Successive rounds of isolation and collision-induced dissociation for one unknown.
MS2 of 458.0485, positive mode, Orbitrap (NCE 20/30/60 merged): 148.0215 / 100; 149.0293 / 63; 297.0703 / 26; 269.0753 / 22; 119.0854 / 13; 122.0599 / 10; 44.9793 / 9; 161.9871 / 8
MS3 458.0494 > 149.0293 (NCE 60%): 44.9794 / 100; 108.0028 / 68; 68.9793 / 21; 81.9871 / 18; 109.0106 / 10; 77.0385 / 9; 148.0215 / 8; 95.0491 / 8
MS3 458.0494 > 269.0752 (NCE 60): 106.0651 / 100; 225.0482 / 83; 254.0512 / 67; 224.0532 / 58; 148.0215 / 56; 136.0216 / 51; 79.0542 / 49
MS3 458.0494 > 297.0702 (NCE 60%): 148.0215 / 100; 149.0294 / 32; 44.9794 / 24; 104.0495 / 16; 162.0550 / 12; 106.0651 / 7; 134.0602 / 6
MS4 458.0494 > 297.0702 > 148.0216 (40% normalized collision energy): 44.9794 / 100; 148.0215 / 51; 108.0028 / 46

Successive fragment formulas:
C22H18Cl2N3O2S+ -(C14H11Cl2N2O2)-> C8H7NS+
C22H18Cl2N3O2S+ -(C7H5Cl2NO)-> C15H13N2OS+
Q: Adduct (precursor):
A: [M+H]+
Q: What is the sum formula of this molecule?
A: C22H17Cl2N3O2S
Q: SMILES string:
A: Cc1cc(OCc2nc3ccccc3s2)ccc1NC(=O)Nc1ccc(Cl)c(Cl)c1
Q: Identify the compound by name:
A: diflapolin
